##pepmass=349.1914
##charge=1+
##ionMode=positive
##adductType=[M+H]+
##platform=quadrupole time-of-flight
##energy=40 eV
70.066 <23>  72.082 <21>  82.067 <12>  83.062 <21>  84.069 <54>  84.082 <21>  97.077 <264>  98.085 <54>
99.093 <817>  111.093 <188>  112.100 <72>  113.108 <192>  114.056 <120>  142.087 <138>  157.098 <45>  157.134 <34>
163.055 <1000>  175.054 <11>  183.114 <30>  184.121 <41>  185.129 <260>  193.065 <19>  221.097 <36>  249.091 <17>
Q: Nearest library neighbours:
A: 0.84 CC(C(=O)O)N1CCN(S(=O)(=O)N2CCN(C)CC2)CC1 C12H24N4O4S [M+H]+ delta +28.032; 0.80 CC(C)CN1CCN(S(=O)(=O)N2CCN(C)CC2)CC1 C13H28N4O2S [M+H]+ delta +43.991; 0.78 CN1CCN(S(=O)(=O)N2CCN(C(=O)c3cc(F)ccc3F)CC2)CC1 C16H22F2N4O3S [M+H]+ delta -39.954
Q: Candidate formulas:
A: C14H28N4O4S (+2.9 ppm), C21H29ClO2 (-4.3 ppm), C17H22F2N6 (-9.4 ppm); 41 CHNOPSFCl formulas within 10 ppm
Q: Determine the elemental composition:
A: C14H28N4O4S
Q: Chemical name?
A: ethyl 2-{4-[(4-methylpiperazin-1-yl)sulfonyl]piperazin-1-yl}propanoate
Q: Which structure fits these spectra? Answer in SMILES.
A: CCOC(=O)C(C)N1CCN(S(=O)(=O)N2CCN(C)CC2)CC1
